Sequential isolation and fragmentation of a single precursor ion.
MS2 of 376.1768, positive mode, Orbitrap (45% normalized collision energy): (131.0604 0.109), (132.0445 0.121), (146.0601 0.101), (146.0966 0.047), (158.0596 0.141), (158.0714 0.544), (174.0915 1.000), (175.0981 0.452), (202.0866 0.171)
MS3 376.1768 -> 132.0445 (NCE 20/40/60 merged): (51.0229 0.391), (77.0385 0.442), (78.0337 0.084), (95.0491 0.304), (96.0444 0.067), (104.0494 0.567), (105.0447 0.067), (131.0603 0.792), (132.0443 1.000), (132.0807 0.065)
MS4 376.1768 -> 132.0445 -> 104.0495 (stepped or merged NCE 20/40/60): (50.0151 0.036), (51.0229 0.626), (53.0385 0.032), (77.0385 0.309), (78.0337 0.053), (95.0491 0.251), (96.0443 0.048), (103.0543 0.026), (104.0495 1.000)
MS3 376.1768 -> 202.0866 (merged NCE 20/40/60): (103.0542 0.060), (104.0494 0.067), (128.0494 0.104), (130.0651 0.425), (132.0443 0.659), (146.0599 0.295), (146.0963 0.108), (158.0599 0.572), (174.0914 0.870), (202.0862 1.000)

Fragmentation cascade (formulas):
C21H22N5O2+ -(C13H16N4O)-> C8H6NO+ -(CO)-> C7H6N+
C21H22N5O2+ -(C9H10N4)-> C12H12NO2+
ADDUCT: [M+H]+
FORMULA: C21H21N5O2
SMILES: O=C(CCC1Cc2ccccc2NC1=O)NCc1ccc(-n2ccnc2)nc1
